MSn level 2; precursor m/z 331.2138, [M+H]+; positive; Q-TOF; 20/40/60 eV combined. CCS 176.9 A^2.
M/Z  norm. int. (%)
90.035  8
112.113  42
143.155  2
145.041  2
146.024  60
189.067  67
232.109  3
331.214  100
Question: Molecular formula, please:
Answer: C18H26N4O2
Question: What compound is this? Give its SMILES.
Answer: CN1CCCC(CN(C)c2nc3ccccc3c(=O)n2CCO)C1
